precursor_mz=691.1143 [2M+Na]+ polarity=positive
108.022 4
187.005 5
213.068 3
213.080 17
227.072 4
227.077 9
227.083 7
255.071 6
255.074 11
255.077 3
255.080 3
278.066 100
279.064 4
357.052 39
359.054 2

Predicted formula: C15H14N2O5S. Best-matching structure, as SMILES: COc1ccc(-c2noc(-c3ccc(CS(C)(=O)=O)o3)n2)cc1. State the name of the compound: 5-[5-(methanesulfonylmethyl)furan-2-yl]-3-(4-methoxyphenyl)-1,2,4-oxadiazole. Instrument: Bruker timsTOF Pro 2. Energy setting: 60 eV. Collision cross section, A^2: 236.3.
